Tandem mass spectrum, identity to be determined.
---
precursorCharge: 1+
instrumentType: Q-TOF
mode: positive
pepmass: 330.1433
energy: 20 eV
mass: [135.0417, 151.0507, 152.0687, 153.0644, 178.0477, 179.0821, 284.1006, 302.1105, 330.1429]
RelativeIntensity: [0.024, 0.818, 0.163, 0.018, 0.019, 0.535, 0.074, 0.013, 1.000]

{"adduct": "[M+H]+", "formula": "C15H18F3N3O2", "smiles": "C(=O)(Nc1cc(C)cnc1OCC)N1CC2C(C1)C2C(F)(F)F", "name": "(1R,5S,6R)-N-(2-ethoxy-5-methylpyridin-3-yl)-6-(trifluoromethyl)-3-azabicyclo[3.1.0]hexane-3-carboxamide"}
